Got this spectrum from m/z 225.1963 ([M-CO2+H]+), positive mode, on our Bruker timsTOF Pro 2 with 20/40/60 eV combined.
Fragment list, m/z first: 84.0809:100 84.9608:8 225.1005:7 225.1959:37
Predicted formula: C14H24N2O3. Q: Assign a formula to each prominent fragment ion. 84.0809 C5H10N+. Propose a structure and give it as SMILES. CN(C(=O)CN1CCC(C(=O)O)C1)C1CCCCC1. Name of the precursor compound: 1-{[cyclohexyl(methyl)carbamoyl]methyl}pyrrolidine-3-carboxylic acid.
